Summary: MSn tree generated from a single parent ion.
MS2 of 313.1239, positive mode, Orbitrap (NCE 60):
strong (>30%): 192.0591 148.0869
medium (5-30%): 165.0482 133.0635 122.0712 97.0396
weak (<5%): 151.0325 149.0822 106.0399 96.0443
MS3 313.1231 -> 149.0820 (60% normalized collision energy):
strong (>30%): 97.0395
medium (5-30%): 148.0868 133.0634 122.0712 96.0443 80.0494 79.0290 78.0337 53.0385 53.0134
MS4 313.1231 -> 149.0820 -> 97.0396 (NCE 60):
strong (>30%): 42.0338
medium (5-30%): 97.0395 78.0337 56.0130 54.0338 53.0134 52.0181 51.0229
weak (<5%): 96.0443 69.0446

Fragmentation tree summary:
C15H17N6S+ -(C8H8N2S)-> C7H9N4+
{"adduct": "[M+H]+", "formula": "C15H16N6S", "smiles": "Cc1csc2c(N3CCN(c4ncccn4)CC3)ncnc12"}
